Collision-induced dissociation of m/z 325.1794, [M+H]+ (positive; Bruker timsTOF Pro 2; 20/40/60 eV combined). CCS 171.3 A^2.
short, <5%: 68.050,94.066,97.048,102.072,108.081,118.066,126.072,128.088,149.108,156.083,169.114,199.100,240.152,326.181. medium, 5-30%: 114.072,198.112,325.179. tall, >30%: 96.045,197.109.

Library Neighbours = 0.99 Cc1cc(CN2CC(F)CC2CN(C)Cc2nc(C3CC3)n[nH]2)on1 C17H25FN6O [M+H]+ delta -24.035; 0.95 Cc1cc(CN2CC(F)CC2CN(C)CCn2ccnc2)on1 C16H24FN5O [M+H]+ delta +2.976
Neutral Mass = 324.1710
Candidate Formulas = C19H26F2S (-0.6 ppm), C14H21FN6O2 (+3.5 ppm), C19H23F3O (+6.2 ppm), C13H29ClN4OS (-9.1 ppm), C22H22F2 (+9.8 ppm); 35 CHNOPSFCl formulas within 10 ppm
Formula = C14H21FN6O2
Groups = tertiary amine, pyrrolidine
Smiles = Cc1cc(CN2CC(F)CC2CN(C)Cc2nc(=O)[nH][nH]2)on1
